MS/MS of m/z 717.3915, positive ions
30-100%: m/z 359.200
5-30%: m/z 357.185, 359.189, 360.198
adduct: [2M+H]+
formula: C18H23FN6O
instrument: Bruker timsTOF Pro 2
collision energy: 20 eV
ccs: 245.3
